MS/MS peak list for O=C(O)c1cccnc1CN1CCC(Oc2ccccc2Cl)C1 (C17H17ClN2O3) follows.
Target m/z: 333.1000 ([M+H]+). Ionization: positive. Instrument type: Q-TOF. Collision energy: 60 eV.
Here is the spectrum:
68.050,0.13 <C4H6N+>
77.039,0.05 <C6H5+>
78.034,0.08 <C5H4N+>
80.050,0.68 <C5H6N+>
82.066,0.37 <C5H8N+>
83.073,0.32 <C5H9N+>
92.050,0.64 <C6H6N+>
93.058,0.70 <C6H7N+>
108.045,0.84 <C6H6NO+>
117.058,0.10 <C8H7N+>
120.045,0.47 <C7H6NO+>
121.076,0.08 <C7H9N2+>
124.039,0.04 <C6H6NO2+>
125.016,0.16 <C7H6Cl+>
130.066,0.06 <C9H8N+>
135.056,0.18 <C7H7N2O+>
136.040,1.00 <C7H6NO2+>
147.056,0.75 <C8H7N2O+>
165.066,0.08 <C8H9N2O2+>
210.069,0.09 <C11H13ClNO+>
Ion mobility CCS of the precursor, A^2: 172.8
